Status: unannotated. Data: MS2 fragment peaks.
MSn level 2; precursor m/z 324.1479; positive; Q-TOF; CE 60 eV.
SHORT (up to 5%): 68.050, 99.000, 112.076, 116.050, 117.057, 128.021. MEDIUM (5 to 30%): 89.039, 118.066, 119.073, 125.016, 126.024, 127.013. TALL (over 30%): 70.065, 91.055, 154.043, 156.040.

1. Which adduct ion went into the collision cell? [M+H]+
2. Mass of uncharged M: 323.1401
3. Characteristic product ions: 125.016 = chlorobenzyl, 70.065 = pyrrolinium (proline/pyrrolidine immonium)
4. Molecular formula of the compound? C16H22ClN3O2
5. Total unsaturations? 7
6. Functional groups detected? amide; aniline nitrogen; benzene ring; pyrrolidine; aryl chloride
7. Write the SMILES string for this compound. CNC(=O)C1CCCN1C(=O)CCNc1ccc(C)c(Cl)c1
